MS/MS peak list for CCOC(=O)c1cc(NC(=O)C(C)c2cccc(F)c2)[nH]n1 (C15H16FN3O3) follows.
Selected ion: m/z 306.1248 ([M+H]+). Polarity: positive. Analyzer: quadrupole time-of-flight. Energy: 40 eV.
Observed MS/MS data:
103.055  14
110.036  16
120.020  13
123.061  100 [C8H8F+]
242.073  4 [C13H9FN3O+]
260.083  8 [C13H11FN3O2+]
Collision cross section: 174.8
